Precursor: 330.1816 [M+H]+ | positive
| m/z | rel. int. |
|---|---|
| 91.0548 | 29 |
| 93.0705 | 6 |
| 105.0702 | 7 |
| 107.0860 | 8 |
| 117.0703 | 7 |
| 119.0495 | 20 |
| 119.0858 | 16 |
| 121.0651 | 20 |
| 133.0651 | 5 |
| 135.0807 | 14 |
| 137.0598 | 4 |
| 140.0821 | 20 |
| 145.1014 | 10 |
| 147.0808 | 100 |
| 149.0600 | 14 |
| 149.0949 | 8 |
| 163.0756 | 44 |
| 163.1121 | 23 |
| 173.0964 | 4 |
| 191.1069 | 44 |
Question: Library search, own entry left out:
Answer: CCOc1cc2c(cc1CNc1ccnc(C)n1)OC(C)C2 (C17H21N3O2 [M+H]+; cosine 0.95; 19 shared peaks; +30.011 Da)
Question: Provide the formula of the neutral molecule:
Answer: C18H23N3O3
Question: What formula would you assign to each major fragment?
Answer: 191.1069 C12H15O2+; 163.1121 C11H15O+; 163.0756 C10H11O2+; 147.0808 C10H11O+; 140.0821 C6H10N3O+; 121.0651 C8H9O+; 119.0495 C8H7O+; 91.0548 C7H7+
Question: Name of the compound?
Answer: N-[(5-ethoxy-2-methyl-2,3-dihydro-1-benzofuran-6-yl)methyl]-6-(methoxymethyl)pyrimidin-4-amine
Question: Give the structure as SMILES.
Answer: N(Cc1cc2c(cc1OCC)CC(C)O2)c1cc(COC)ncn1
Question: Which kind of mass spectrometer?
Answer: Bruker timsTOF Pro 2
Question: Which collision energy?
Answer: 40 eV
Question: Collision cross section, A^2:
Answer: 187.6
